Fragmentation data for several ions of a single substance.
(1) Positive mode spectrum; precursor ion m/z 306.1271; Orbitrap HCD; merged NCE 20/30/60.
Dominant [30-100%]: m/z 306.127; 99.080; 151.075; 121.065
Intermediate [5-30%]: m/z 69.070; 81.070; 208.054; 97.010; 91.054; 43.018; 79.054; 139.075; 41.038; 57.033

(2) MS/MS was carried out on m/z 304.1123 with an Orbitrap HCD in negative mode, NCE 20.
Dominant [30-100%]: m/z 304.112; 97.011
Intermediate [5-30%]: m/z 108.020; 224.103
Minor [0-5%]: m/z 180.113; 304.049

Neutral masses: 305.1198 from 306.1271 as [M+H]+; 305.1196 from 304.1123 as [M-H]-.
Question: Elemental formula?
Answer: C15H19N3O2S
Question: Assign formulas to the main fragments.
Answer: from the [M-H]- precursor, 108.020 C4H2N3O-; 97.011 C5H5S-
Question: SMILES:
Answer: O=C(Cc1cccs1)Nc1cnn(CC2CCOCC2)c1
